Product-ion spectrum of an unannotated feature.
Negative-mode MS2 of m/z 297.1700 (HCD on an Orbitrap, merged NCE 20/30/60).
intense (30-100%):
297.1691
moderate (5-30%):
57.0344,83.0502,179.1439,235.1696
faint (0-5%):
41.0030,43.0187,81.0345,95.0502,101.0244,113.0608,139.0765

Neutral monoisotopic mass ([M-H]-): 297.1700 + 1.0073 = 298.1773 Da
9 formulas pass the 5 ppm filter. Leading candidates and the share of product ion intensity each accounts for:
C10H27N4O4P +1.0 ppm, 87%
C17H27FOS +2.1 ppm, 66%
C16H26O5 -2.5 ppm, 100%
C9H23FN6O4 +2.7 ppm, 87%
In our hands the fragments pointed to C16H26O5: -2.5 ppm, RDBE 4.
Breaking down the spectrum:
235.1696 C15H23O2-, loss of CH2O3
179.1439 C12H19O-, loss of C4H6O4
83.0502 C5H7O-, loss of C11H18O4
57.0344 C3H5O-, loss of C13H20O4
43.0187 C2H3O-, loss of C14H22O4
Fragment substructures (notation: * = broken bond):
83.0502 *C1CC(O)CC1*
57.0344 *CC(C)O
Matched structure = 4-Epi-7-epi-brefeldin A seco-acid, C16H26O5, CC(O)CCCC=CC1CC(O)CC1C(O)C=CC(=O)O
Stereochemistry: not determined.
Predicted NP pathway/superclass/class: Fatty acids > Eicosanoids
